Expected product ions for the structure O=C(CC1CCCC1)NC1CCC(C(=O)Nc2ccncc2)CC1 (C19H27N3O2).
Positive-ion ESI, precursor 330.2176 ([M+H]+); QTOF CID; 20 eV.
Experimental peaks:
95.0607|0.191 [C5H7N2+];130.1232|0.341;156.1027|0.636 [C8H14NO2+];158.0972|0.459;160.1125|0.336 [C11H14N+];201.1024|0.424 [C12H13N2O+];203.1189|0.510 [C12H15N2O+];330.2177|1.000 [C19H28N3O2+]
CCS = 178.0
